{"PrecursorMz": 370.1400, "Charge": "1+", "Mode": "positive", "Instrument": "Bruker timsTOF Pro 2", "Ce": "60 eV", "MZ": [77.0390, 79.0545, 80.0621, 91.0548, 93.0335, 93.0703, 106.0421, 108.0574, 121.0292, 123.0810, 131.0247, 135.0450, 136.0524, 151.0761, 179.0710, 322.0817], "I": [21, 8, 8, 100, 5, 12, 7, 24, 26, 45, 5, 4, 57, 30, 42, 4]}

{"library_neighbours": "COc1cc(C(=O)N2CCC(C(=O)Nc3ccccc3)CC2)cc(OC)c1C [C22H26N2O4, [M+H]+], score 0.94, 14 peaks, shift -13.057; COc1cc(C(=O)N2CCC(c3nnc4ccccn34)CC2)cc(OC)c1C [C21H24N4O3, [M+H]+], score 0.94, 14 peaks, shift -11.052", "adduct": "[M+H]+", "candidate_formulas": "C19H19N3O5 (+0.7 ppm), C9H17F6N7O2 (-5.6 ppm), C21H21FNO2P (+9.0 ppm), C14H17F2N7O3 (-9.1 ppm), C16H29ClFNOS2 (-9.7 ppm); 95 CHNOPSFCl formulas within 10 ppm", "formula": "C19H19N3O5", "diagnostic_ions": "135.0450 = methylenedioxybenzyl or methoxybenzoyl; 77.0390 = phenyl", "smiles": "COC(=O)c1n[nH]c2ccc(NC(=O)c3cc(OC)c(C)c(OC)c3)cc12", "name": "methyl 5-(3,5-dimethoxy-4-methylbenzamido)-1H-indazole-3-carboxylate"}
